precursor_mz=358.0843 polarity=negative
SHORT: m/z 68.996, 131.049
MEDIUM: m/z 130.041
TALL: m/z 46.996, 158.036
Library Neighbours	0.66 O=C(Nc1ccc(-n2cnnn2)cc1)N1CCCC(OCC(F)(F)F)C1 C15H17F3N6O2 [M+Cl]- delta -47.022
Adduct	[M-H]-
Candidate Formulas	C15H16F3N3O2S (+0.1 ppm), C13H27ClNO2PS2 (+1.8 ppm), C11H15FN7O4P (+2.4 ppm); 58 CHNOPSFCl formulas within 5 ppm
Formula	C15H16F3N3O2S
Groups	amide, thioether, benzene ring, trifluoromethyl
Smiles	CSCC(C)(C)C(=O)Nc1ccc(-c2noc(C(F)(F)F)n2)cc1
Instrument	Orbitrap ID-X
Collision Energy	NCE 60
